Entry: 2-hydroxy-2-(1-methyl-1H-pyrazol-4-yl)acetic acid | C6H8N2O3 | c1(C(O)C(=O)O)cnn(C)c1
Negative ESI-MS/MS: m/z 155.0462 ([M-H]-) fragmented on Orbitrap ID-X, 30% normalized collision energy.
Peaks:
Major [above 30% of base peak] at m/z 82.0295 [C4H4NO-] 109.0405 [C5H5N2O-] 155.0460 [C6H7N2O3-].
Moderate [5-30%] at m/z 72.9927 [C2HO3-] 81.0454 [C4H5N2-] 65.9981.
Minor [below 5%] at m/z 67.0060 50.0032 [C3N-] 110.0245 [C5H4NO2-].
